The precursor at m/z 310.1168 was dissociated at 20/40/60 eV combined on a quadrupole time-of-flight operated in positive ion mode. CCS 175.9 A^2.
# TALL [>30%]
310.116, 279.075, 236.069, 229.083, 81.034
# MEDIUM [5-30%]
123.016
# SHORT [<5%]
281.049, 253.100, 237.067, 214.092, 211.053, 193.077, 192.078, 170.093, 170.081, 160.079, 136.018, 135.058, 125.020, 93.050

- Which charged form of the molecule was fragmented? [M+Na]+
- Determine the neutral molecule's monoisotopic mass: 287.1270
- Calculated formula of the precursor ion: C15H17N3NaO3+
- Base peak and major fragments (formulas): 279.075 C14H12N2NaO3+; 123.016 C3H4N2NaO2+; 81.034 C5H5O+
- Interpret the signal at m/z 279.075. C14H12N2NaO3+
- Losses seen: CH5N (methylamine) to 279.075
- Which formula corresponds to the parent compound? C15H17N3O3
- Unsaturation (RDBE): 9
- What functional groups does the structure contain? amide; aniline nitrogen; urea; benzene ring; furan
- Assigned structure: CNC(=O)NC(=O)CN(Cc1ccco1)c1ccccc1
